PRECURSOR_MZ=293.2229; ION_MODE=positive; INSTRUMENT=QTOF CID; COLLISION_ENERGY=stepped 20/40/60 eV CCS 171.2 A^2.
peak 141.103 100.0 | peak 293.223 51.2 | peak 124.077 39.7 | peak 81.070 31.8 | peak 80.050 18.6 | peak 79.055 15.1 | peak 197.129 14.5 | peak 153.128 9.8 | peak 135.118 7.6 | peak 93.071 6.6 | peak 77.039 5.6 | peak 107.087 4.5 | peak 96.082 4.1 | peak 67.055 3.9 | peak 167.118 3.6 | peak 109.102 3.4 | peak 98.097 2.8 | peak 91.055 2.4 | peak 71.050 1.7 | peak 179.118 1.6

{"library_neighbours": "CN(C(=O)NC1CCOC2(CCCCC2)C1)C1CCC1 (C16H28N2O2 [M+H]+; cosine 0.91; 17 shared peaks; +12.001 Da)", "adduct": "[M+H]+", "formula": "C17H28N2O2", "fragments": "197.129 C10H17N2O2+, 153.128 C10H17O+, 141.103 C7H13N2O+, 135.118 C10H15+, 124.077 C7H10NO+, 81.070 C6H9+, 80.050 C5H6N+, 79.055 C6H7+", "smiles": "O=C(NC1CCOC2(CCCCC2)C1)N1CC2CCC1C2"}
